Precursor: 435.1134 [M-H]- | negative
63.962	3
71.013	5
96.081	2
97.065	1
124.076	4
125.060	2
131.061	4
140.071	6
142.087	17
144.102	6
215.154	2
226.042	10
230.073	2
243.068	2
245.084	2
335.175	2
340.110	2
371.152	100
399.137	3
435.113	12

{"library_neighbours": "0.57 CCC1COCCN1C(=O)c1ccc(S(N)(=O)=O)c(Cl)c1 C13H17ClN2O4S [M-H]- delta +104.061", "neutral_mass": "436.1224", "formula": "C21H25ClN2O4S", "fragments": "371.152 C21H24ClN2O2-, 226.042 C14H9ClN-, 142.087 C7H12NO2-", "class": "Lipids and lipid-like molecules > Fatty Acyls > Fatty acids and conjugates", "smiles": "CN1c2ccccc2C(NCCCCCCC(=O)O)c2ccc(Cl)cc2S1(=O)=O", "name": "Tianeptine", "instrument": "Orbitrap ID-X", "collision_energy": "NCE 20/30/60 merged"}
